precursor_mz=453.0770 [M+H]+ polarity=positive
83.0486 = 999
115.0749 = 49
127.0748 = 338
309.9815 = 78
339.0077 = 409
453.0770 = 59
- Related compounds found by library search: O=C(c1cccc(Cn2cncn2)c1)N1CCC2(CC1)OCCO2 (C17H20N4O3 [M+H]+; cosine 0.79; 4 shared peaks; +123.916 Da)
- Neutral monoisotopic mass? 452.0687
- Identify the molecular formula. C17H19F3N2O5S2
- Canonical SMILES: Cc1sc(C)c(S(=O)(=O)N2CCC3(CC2)OCCO3)c1-c1cc(C(F)(F)F)on1
- Which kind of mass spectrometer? Orbitrap ID-X
- Energy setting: NCE 20
